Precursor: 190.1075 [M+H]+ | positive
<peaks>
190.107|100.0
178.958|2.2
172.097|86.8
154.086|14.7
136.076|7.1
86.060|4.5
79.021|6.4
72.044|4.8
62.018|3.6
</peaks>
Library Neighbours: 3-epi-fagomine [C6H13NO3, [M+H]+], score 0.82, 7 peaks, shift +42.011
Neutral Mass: 189.1001
Formula: C8H15NO4
Fragments: 172.097 C8H14NO3+; 154.086 C8H12NO2+; 136.076 C8H10NO+
Smiles: OC1CN2CCC(O)C2C(O)C1O
Name: castanospermine
Instrument: Orbitrap ID-X
Collision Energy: 20% (normalized)
